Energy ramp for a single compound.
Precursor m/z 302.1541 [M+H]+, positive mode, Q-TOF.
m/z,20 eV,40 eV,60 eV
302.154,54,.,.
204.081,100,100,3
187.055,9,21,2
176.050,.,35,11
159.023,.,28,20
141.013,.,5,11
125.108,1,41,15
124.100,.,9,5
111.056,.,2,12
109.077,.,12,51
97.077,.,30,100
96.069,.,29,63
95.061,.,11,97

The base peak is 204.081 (C7H14N3O2S+) when the collision energy is low and 97.077 (C5H9N2+) when it is high.
1. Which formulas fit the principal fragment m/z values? 204.081 C7H14N3O2S+; 187.055 C7H11N2O2S+; 141.013 C5H5N2OS+; 125.108 C7H13N2+; 109.077 C6H9N2+; 97.077 C5H9N2+; 96.069 C5H8N2+; 95.061 C5H7N2+
2. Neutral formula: C13H23N3O3S
3. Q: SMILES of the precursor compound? CCn1nc(C)c(S(=O)(=O)NC2(C)CCOCC2)c1C
4. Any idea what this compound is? 1-ethyl-3,5-dimethyl-N-(4-methyloxan-4-yl)-1H-pyrazole-4-sulfonamide
